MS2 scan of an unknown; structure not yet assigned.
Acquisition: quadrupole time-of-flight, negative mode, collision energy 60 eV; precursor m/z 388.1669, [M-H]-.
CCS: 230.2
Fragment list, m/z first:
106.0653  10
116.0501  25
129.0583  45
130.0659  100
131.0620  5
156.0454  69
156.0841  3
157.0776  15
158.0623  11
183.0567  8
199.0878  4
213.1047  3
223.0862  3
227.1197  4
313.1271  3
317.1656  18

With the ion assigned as [M-H]-, the free molecule has mass 388.1669 + 1.0073 = 389.1742.
10 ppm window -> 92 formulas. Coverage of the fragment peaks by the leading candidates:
C23H23N3O3 +0.6 ppm, 100%
C13H21F2N9O3 +1.6 ppm, 100%
C20H24FN3O4 -2.3 ppm, 100%
C17H24N7O2P +3.3 ppm, 100%
C21H28NO4P -3.6 ppm, 100%
Result: C23H23N3O3 (+0.6 ppm, RDBE 14). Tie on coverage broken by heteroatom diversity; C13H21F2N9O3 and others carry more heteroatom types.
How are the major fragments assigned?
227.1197 C14H15N2O-, loss of C9H7NO2
199.0878 C12H11N2O-, loss of C11H11NO2
183.0567 C11H7N2O-, loss of C12H15NO2
158.0623 C10H8NO-, loss of C13H14N2O2
157.0776 C10H9N2-, loss of C13H13NO3
156.0841 C11H10N-, loss of C12H12N2O3
156.0454 C10H6NO-, loss of C13H16N2O2
130.0659 C9H8N-, loss of C14H14N2O3
129.0583 C9H7N-, loss of C14H15N2O3
Structure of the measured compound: 1-[1-(2-methylphenyl)-1H-pyrazole-4-carbonyl]-4-phenylpiperidine-4-carboxylic acid, C23H23N3O3, C1(C(=O)O)(c2ccccc2)CCN(C(=O)c2cnn(-c3ccccc3C)c2)CC1.
